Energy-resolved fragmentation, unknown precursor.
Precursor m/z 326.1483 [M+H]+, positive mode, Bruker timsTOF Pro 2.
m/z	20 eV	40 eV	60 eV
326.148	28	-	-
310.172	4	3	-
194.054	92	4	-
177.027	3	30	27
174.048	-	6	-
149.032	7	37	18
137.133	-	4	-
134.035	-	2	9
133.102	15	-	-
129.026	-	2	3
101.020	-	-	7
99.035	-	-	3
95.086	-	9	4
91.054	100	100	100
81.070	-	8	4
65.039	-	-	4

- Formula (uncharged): C16H18F3N3O
- Structure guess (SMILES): CC(CCc1ccccc1)NC(=O)Cn1ccc(C(F)(F)F)n1
